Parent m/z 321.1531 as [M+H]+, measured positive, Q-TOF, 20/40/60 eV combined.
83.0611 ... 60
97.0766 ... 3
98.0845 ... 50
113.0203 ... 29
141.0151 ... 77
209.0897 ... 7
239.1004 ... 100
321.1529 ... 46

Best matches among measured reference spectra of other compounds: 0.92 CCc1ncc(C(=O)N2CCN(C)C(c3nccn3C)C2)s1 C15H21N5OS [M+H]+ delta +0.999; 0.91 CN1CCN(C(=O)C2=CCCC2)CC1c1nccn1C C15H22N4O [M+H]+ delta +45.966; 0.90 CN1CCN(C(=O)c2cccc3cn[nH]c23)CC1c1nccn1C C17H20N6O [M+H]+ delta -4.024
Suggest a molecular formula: C16H18F2N4O
What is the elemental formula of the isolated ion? C16H19F2N4O+
How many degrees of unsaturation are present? 9
Substructure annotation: amide; tertiary amine; benzene ring; piperazine; imidazole; aryl fluoride
In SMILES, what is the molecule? CN1CCN(C(=O)c2ccc(F)c(F)c2)CC1c1nccn1C
Name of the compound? 4-(3,4-difluorobenzoyl)-1-methyl-2-(1-methyl-1H-imidazol-2-yl)piperazine
